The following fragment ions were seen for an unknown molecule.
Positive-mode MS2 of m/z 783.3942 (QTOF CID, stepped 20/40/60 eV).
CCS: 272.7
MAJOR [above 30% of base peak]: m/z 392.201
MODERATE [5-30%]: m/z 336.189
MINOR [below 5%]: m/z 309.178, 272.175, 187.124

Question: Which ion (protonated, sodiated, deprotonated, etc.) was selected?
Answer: [2M+H]+
Question: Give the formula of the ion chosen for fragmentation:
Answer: C36H47F4N14O2+
Question: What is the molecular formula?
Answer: C18H23F2N7O
Question: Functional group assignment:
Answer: amide; pyrrolidine
Question: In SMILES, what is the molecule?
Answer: CC1(C(=O)NCC23CCCC2CN(c2ccc4nnnn4n2)C3)CC(F)(F)C1
